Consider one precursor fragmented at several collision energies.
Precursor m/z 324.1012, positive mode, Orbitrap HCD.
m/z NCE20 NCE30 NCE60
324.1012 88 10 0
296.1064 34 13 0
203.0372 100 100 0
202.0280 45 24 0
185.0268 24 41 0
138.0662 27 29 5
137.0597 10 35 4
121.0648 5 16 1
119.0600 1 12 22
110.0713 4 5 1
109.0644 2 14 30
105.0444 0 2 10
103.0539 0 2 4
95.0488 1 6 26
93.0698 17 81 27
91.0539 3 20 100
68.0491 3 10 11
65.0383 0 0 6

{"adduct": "[M+H]+", "fragments": "296.1064 C13H18N3O3S+, 202.0280 C6H8N3O3S+, 185.0268 C8H9O3S+, 138.0662 C6H8N3O+, 121.0648 C8H9O+, 109.0644 C7H9O+, 105.0444 C6H5N2+, 93.0698 C7H9+", "formula": "C14H17N3O4S", "smiles": "COc1ccc(C)cc1S(=O)(=O)N1CCC(c2ncon2)C1"}
